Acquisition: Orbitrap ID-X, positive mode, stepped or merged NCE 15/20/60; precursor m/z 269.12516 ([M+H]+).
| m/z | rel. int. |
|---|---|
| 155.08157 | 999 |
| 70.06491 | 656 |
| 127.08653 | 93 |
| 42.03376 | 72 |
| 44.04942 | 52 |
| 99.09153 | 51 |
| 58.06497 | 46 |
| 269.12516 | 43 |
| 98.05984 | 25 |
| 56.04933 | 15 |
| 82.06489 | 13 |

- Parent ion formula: C11H17N4O4+
- Peak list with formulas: 155.08157 C7H11N2O2+, 127.08653 C6H11N2O+, 70.06491 C4H8N+, 44.04942 C2H6N+, 42.03376 C2H4N+
- Annotation, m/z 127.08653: C6H11N2O+
- Formula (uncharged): C11H16N4O4
- Double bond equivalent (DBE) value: 6
- Based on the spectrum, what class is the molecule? Amino acids, peptides, and analogues
- Please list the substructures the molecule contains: imide, tertiary amine, piperazine
- 2D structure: CC(CN1CC(=O)NC(=O)C1)N1CC(=O)NC(=O)C1
- State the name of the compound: Dexrazoxane
